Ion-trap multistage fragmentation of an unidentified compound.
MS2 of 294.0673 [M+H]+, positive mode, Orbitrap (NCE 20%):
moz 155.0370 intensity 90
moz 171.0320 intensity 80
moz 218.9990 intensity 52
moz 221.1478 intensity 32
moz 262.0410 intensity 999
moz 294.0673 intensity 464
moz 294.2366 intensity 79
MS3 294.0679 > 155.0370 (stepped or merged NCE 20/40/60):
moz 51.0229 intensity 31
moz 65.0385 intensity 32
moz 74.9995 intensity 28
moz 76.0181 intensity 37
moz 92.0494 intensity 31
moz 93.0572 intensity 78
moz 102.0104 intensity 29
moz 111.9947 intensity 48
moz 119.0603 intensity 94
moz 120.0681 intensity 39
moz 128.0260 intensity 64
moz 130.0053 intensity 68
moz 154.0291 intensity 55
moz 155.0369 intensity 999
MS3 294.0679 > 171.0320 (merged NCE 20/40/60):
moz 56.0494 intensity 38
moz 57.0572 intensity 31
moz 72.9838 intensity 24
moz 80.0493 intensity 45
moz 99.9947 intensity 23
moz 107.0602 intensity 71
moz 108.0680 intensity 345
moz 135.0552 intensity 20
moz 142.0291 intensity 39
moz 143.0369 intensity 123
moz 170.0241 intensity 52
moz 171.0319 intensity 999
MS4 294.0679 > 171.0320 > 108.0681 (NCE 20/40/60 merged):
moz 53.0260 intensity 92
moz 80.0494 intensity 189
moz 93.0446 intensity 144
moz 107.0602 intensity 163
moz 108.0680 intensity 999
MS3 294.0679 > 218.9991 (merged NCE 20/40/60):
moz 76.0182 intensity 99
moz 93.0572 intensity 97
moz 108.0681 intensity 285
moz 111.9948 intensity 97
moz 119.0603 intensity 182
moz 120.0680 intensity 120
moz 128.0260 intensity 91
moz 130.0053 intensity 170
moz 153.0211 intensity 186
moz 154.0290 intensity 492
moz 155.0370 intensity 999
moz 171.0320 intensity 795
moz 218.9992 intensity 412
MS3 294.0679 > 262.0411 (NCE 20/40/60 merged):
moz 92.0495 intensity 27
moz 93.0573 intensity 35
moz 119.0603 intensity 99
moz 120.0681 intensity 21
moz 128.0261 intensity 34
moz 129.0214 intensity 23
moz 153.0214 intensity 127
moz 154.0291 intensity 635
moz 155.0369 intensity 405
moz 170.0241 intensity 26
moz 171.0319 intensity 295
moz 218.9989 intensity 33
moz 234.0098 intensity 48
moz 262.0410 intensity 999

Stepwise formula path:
C10H17ClN3O3S+ -(C3H9NO3S)-> C7H8ClN2+
C10H17ClN3O3S+ -(C3H9NO)-> C7H8ClN2O2S+
C10H17ClN3O3S+ -(CH4O)-> C9H13ClN3O2S+
Q: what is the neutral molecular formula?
C10H16ClN3O3S
Canonical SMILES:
CCNc1ncc(S(=O)(=O)NCCOC)cc1Cl
